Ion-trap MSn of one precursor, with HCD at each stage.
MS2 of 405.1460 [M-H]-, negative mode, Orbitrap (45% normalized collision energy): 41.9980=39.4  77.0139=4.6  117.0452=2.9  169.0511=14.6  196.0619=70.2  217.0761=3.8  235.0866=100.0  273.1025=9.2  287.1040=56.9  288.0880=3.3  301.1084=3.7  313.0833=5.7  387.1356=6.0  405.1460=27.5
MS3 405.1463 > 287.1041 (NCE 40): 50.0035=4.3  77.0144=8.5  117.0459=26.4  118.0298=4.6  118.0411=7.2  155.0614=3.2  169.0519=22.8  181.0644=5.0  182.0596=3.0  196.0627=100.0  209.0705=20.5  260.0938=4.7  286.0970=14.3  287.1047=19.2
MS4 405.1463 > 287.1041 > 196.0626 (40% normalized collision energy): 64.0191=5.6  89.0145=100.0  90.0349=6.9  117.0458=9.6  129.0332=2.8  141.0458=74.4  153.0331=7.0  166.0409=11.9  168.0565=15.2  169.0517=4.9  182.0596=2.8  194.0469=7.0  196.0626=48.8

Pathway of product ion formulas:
C24H17N6O- -(C8H6O)-> C16H11N6- -(C6H5N)-> C10H6N5-
So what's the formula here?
C24H18N6O
Enter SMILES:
c12ccc(-c3ccc(NC(=O)c4ccccc4C)cc3)nn1c(-c1ccccn1)nn2
